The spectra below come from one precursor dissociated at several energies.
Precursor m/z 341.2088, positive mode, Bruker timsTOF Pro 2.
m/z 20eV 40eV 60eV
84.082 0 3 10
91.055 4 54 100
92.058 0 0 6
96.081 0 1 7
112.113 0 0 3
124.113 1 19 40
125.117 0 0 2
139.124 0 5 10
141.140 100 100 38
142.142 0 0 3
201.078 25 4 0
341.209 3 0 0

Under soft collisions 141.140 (C8H17N2+) leads; under hard collisions 91.055 (C7H7+) leads.
ADDUCT	[M+H]+
FRAGMENTS	201.078 C10H9N4O+; 141.140 C8H17N2+; 124.113 C8H14N+; 91.055 C7H7+; 84.082 C5H10N+
FORMULA	C18H24N6O
SMILES	CC1CN2CCCC2CN1C(=O)Nc1cn(Cc2ccccc2)nn1
